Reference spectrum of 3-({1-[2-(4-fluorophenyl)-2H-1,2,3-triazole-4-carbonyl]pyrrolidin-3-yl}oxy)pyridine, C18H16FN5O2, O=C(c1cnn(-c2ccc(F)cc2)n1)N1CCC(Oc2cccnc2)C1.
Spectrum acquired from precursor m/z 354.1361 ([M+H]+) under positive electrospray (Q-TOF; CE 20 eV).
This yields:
{"productMz": [354.137, 285.079, 259.099, 190.041, 96.045], "intensity": [100, 3, 30, 16, 63], "assignment": ["C18H17FN5O2+", "", "C13H12FN4O+", "C9H5FN3O+", "C5H6NO+"]}
Ion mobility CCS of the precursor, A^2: 188.6
